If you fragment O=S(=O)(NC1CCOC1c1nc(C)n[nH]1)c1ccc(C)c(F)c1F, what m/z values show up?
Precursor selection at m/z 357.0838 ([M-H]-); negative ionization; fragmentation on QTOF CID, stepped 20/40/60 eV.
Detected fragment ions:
82.042 [4] (C3H4N3-), 107.031 [4],
109.046 [2] (C7H6F-), 110.036 [8] (C4H4N3O-),
112.051 [3] (C4H6N3O-), 127.036 [12] (C7H5F2-),
173.008 [2] (C7H6FO2S-), 206.009 [2] (C7H6F2NO2S-),
253.110 [2], 317.073 [3] (C14H13N4O3S-),
337.078 [100] (C14H14FN4O3S-), 357.085 [34] (C14H15F2N4O3S-)
